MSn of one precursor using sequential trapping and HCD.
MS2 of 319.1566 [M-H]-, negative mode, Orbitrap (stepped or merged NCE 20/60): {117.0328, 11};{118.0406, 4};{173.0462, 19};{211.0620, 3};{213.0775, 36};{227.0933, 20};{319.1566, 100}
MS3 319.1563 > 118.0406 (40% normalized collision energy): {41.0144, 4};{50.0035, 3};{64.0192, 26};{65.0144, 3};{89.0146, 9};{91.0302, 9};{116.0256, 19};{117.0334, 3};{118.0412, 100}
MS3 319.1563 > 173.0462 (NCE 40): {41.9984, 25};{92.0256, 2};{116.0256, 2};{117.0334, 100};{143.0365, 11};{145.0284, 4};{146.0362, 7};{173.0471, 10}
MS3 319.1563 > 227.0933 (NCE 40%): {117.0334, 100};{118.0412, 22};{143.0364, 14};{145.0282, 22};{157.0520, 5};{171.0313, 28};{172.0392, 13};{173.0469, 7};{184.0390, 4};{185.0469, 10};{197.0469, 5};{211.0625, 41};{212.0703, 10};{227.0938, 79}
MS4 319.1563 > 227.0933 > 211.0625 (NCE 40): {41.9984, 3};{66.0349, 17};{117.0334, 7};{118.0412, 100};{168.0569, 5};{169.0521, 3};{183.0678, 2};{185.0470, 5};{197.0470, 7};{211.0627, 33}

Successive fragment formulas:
C19H19N4O- -(C13H15NO)-> C6H4N3-
C19H19N4O- -(C11H14)-> C8H5N4O-
C19H19N4O- -(C7H8)-> C12H11N4O- -(CH4)-> C11H7N4O-
What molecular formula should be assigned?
C19H20N4O
Library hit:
1-{3H-imidazo[4,5-b]pyridine-6-carbonyl}-3-methyl-4-phenylpiperidine
Best-matching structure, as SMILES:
CC1CN(C(=O)c2cnc3nc[nH]c3c2)CCC1c1ccccc1
